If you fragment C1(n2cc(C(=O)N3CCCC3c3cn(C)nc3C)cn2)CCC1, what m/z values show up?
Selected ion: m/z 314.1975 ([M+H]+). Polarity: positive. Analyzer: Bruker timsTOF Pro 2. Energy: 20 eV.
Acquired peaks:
+++ above 30% of base peak: 149.0714, 314.1993
++ 5-30%: 164.0817, 218.1309
+ below 5%: 149.1068, 150.0687, 220.1823
